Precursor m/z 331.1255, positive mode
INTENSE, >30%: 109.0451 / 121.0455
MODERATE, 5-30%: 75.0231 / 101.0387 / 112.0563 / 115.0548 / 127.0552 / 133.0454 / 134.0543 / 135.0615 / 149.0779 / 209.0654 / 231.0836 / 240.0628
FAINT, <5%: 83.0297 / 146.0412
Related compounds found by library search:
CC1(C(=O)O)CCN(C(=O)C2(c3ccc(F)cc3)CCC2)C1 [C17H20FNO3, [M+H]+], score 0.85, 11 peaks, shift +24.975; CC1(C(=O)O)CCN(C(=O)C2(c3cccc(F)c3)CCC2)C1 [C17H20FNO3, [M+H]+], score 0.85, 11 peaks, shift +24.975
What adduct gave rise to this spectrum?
[M+H]+
What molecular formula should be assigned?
C18H16F2N2O2
Annotated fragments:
240.0628 C15H8F2N+, 109.0451 C7H6F+, 101.0387 C8H5+
Substructures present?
amide, benzene ring, aryl fluoride
Proposed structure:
NC(=O)c1cc(NC(=O)C2(c3cccc(F)c3)CCC2)ccc1F
Instrument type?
Bruker timsTOF Pro 2
CE:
60 eV
CCS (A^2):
181.8
